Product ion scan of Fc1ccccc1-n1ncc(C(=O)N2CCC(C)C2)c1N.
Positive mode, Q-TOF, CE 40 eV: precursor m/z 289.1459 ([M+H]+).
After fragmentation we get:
84.081; 29 [C5H10N+] | 86.096; 28 [C5H12N+] | 111.092; 21 | 122.040; 12 | 133.076; 9 | 134.041; 21 | 136.076; 15 | 137.051; 57 | 149.051; 26 | 152.062; 9 | 153.103; 21 | 161.051; 35 [C9H6FN2+] | 162.036; 100 | 176.062; 25 [C9H7FN3+] | 178.098; 13 [C9H12N3O+] | 187.031; 11 [C10H4FN2O+] | 189.046; 45 [C10H6FN2O+] | 204.057; 69 [C10H7FN3O+] | 206.072; 15 [C10H9FN3O+]
